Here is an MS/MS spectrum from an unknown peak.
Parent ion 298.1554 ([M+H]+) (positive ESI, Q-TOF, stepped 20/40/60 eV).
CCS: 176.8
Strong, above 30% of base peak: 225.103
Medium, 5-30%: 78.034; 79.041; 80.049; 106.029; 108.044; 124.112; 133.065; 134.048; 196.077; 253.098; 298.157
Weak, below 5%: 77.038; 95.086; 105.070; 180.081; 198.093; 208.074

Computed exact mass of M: 297.1477
Assign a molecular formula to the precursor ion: C17H20N3O2+
Top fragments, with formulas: 225.103 C14H13N2O+; 134.048 C7H6N2O+; 133.065 C9H9O+; 106.029 C6H4NO+; 79.041 C5H5N+
Interpret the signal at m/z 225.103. C14H13N2O+
The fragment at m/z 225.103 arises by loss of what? C3H7NO
Diagnostic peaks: 77.038 = phenyl
Formula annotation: C17H19N3O2
Determine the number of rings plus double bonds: 10
Functional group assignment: amide; benzene ring; pyridine
Output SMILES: CN(C)C(=O)C(Cc1ccccc1)NC(=O)c1cccnc1
Which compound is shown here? N,N-dimethyl-3-phenyl-2-[(pyridin-3-yl)formamido]propanamide
